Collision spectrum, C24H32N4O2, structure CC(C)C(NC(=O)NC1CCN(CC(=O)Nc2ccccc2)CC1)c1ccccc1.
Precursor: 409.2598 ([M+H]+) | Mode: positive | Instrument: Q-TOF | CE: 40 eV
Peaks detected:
70.065 10 C4H8N+
84.081 8 C5H10N+
91.054 19 C7H7+
96.081 33 C6H10N+
106.066 10 C7H8N+
113.108 9 C6H13N2+
124.076 3 C7H10NO+
133.102 6 C10H13+
139.087 100 C7H11N2O+
163.087 5 C9H11N2O+
217.134 21 C13H17N2O+
234.161 5 C13H20N3O+
260.140 15 C14H18N3O2+
